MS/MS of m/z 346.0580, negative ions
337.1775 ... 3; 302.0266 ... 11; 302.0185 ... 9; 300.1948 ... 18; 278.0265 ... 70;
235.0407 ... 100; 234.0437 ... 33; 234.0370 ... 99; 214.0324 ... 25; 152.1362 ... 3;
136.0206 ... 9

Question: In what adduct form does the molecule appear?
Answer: [M-H]-
Question: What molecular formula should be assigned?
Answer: C14H13ClF3N3O2
Question: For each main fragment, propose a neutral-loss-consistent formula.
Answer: 234.0437 C11H9ClN3O-
Question: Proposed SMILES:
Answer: Cn1cc(C(=O)NC(CO)C(F)(F)F)c(-c2ccccc2Cl)n1
Question: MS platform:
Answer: Bruker timsTOF Pro 2
Question: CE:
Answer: 20 eV
Question: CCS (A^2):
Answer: 184.3
